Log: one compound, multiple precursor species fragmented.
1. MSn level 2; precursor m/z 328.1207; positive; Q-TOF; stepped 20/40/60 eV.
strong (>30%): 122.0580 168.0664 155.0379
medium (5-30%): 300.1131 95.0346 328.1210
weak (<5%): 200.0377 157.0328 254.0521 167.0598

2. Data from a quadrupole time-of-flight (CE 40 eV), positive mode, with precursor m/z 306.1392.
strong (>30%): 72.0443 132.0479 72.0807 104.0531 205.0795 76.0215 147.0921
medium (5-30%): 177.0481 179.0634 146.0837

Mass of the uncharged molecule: 305.1315 from 328.1207 as [M+Na]+; 305.1319 from 306.1392 as [M+H]+.
{"formula": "C14H19N5OS", "fragments": "from the [M+H]+ precursor, 132.0479 C5H10NOS+, 104.0531 C4H10NS+, 72.0807 C4H10N+, 72.0443 C3H6NO+", "smiles": "Cc1ccc(-n2nnnc2SC(C)C(=O)N(C)C)c(C)c1"}
